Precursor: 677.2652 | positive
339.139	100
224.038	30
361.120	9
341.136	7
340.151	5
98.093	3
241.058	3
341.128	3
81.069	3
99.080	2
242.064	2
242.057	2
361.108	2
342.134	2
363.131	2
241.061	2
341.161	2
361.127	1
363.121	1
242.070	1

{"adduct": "[2M+H]+", "formula": "C16H22N2O4S", "fragments": "224.038 C10H10NO3S+", "smiles": "CC(NC(=O)c1cccc(N2CCCS2(=O)=O)c1)C1CCCO1", "instrument": "Bruker timsTOF Pro 2", "collision_energy": "stepped 20/40/60 eV", "ccs": "249.1"}
